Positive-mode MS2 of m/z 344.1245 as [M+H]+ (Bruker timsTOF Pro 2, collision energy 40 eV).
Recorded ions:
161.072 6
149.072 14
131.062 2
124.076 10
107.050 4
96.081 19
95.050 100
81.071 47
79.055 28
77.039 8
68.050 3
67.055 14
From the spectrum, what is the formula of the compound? C17H17N3O5. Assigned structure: COc1cccc(-c2noc(CN3C(=O)OC4(CCCC4)C3=O)n2)c1. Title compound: 3-{[3-(3-methoxyphenyl)-1,2,4-oxadiazol-5-yl]methyl}-1-oxa-3-azaspiro[4.4]nonane-2,4-dione.
